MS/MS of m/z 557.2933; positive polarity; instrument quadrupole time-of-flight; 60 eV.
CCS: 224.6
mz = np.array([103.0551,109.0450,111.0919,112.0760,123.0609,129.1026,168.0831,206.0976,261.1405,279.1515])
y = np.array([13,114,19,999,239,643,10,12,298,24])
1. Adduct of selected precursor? [2M+H]+
2. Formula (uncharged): C15H19FN2O2
3. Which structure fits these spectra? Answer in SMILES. c1(CCC(=O)NCC2(C)CCC(=O)N2)ccc(F)cc1
4. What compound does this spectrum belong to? 3-(4-fluorophenyl)-N-[(2-methyl-5-oxopyrrolidin-2-yl)methyl]propanamide
